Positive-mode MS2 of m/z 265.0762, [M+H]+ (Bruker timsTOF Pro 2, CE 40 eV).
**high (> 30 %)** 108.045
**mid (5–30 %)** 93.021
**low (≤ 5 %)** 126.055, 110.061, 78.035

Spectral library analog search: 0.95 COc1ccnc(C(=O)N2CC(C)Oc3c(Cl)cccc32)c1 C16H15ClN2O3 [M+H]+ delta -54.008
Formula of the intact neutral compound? C11H12N4O2S
Determine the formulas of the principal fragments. 108.045 C6H6NO+
SMILES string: O(C)c1ccnc(C(=O)Nc2nnc(CC)s2)c1
